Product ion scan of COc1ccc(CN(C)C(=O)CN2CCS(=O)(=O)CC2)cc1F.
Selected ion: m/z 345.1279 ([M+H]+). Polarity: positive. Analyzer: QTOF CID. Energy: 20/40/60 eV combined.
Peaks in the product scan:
strong (>30%): 139.056
medium (5-30%): 148.044
weak (<5%): 345.129 105.034 96.038 77.040
CCS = 182.6
